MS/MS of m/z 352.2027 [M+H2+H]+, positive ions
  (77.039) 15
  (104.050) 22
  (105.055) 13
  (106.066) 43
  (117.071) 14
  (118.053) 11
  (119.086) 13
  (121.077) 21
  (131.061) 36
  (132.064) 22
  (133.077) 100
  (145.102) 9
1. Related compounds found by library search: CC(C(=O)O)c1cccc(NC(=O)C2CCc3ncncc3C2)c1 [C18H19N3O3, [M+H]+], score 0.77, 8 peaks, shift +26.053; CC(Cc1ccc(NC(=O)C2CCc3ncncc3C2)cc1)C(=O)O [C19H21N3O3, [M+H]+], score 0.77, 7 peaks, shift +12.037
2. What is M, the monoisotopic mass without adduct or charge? 349.1790
3. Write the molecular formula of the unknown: C21H23N3O2
4. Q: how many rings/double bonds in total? 12
5. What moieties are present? amide; benzene ring; pyridine; pyrazole
6. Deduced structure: Cc1ccc(C2(C(=O)NCc3cnn4ccccc34)CCOCC2)cc1
7. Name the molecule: 4-(4-methylphenyl)-N-({pyrazolo[1,5-a]pyridin-3-yl}methyl)oxane-4-carboxamide
8. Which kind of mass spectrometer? Bruker timsTOF Pro 2
9. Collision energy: 60 eV
10. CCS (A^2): 188.9
